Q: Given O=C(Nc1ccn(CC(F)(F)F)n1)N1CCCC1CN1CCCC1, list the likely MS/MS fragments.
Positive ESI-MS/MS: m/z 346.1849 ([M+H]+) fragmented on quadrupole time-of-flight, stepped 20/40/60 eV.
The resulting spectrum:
mass = 84.0814, 122.0358, 155.1553, 172.0326, 192.0388, 275.1121, 346.1853
abundance = 45, 3, 100, 2, 6, 13, 10
annotation = C5H10N+, C5H4N3O+, C9H19N2+, C6H4F2N3O+, C6H5F3N3O+, C11H14F3N4O+, C15H23F3N5O+
CCS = 181.3
